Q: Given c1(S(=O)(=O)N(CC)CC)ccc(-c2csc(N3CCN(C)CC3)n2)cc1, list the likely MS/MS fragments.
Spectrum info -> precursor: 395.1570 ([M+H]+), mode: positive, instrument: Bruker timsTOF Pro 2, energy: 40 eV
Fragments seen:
- 84.081=23
- 189.048=4
- 201.048=10
- 202.056=78
- 228.071=9
- 259.114=42
- 267.026=5
- 324.085=4
- 338.100=100
- 340.098=11
- 364.115=8
- 395.157=28
CCS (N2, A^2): 203.5
